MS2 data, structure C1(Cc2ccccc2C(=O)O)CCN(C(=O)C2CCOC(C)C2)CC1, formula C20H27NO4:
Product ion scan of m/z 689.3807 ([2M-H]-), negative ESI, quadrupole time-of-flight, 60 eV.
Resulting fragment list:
344.1881, int 100 "C20H26NO4-" / 145.1027, int 77 "C11H13-" / 142.0875, int 30 "C7H12NO2-" / 300.1981, int 21 "C19H26NO2-" / 270.1850, int 9 / 256.1739, int 7 "C17H22NO-" / 218.1199, int 5 "C13H16NO2-" / 91.0552, int 5 "C7H7-"
